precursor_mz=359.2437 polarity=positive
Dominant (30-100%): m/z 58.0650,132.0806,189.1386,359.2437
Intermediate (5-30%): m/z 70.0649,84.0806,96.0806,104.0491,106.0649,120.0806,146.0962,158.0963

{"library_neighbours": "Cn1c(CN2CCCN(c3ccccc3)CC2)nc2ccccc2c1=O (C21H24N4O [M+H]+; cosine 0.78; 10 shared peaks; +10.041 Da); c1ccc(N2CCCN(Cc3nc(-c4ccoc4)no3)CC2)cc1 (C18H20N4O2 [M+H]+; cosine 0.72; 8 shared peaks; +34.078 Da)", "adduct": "[M+H]+", "neutral_mass": "358.2369", "formula": "C20H30N4O2", "fragments": "189.1386 C12H17N2+; 158.0963 C11H12N+; 146.0962 C10H12N+; 132.0806 C9H10N+; 58.0650 C3H8N+", "diagnostic_ions": "84.0806 = tetrahydropyridinium (piperidine type)", "smiles": "CC(=O)NC1CCCN(C(=O)CN2CCCN(c3ccccc3)CC2)C1", "instrument": "Orbitrap ID-X", "collision_energy": "merged NCE 20/45/60"}
